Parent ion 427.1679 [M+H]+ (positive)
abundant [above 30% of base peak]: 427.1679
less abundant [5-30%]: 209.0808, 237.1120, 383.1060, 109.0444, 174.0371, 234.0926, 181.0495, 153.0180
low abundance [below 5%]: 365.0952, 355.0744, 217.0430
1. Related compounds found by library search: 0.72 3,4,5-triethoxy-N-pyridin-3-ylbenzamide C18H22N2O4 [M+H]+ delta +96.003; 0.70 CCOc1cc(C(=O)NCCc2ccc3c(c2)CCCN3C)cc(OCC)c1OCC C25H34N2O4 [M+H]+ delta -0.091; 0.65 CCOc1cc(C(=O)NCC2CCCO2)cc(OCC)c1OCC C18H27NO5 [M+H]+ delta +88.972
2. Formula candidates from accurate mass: C11H26F3N6O6P (+0.6 ppm), C23H26N2O4S (-1.7 ppm), C14H25F3N8S2 (+2.5 ppm), C14H26F4N2O8 (-4.5 ppm); 93 CHNOPSFCl formulas within 5 ppm
3. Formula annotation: C23H26N2O4S
4. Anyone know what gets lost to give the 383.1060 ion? C3H8
5. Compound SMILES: CCOc1cc(C(=O)NCc2cncc(-c3ccsc3)c2)cc(OCC)c1OCC
6. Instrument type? Orbitrap ID-X
7. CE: merged NCE 20/30/45/60
